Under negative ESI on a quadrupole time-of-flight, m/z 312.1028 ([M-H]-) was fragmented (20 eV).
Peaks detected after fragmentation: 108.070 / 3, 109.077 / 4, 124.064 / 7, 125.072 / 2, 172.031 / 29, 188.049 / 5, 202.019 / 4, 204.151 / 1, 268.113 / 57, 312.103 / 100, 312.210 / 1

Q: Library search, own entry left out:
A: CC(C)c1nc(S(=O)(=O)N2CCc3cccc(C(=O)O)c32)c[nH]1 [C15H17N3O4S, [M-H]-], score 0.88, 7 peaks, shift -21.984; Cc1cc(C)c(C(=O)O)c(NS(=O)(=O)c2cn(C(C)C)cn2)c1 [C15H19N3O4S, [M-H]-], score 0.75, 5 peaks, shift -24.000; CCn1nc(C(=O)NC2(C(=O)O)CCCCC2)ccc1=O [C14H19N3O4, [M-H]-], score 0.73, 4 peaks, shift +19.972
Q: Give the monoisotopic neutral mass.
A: 313.1096
Q: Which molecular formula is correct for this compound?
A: C13H19N3O4S
Q: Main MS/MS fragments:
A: 268.113 C12H18N3O2S-, 202.019 C7H8NO4S-, 188.049 C6H10N3O2S-, 172.031 C6H8N2O2S-, 109.077 C6H9N2-
Q: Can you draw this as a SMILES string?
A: CC(C)c1nc(S(=O)(=O)N2CC3(C)CC2(C(=O)O)C3)c[nH]1
